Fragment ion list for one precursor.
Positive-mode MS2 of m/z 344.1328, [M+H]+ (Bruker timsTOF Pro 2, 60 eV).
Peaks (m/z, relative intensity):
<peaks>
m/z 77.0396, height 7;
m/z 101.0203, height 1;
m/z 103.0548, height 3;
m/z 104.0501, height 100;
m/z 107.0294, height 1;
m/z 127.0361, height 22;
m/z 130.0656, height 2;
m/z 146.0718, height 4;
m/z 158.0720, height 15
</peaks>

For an [M+H]+ ion, the uncharged species has mass 344.1328 - 1.0073 = 343.1255 Da.
57 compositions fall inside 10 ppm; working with C17H15F2N5O (+3.1 ppm; RDBE 12).
Proposed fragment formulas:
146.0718 C8H8N3+, loss of C9H8F2N2O
127.0361 C7H5F2+, loss of C10H11N5O
The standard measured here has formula C17H15F2N5O and structure n1[nH]c(CNC(=O)NCc2cc(F)ccc2F)nc1-c1ccccc1.
